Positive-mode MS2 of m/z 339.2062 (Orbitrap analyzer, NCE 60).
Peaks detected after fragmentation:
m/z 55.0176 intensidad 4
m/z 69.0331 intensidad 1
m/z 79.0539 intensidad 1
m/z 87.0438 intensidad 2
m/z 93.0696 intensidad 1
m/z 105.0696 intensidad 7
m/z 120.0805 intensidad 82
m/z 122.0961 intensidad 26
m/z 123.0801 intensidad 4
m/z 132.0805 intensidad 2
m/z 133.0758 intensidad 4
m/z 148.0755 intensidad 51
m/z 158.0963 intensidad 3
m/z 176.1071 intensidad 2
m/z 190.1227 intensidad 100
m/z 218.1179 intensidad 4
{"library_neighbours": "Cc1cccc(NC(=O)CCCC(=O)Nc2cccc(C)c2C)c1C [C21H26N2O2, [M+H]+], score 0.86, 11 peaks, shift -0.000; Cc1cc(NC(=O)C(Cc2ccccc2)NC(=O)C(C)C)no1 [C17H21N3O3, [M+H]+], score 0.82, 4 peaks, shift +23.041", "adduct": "[M+H]+", "neutral_mass": "338.1994", "formula": "C21H26N2O2", "fragments": "190.1227 C12H16NO+; 148.0755 C9H10NO+; 120.0805 C8H10N+", "smiles": "Cc1ccc(NC(=O)CCCC(=O)Nc2ccc(C)c(C)c2)cc1C"}
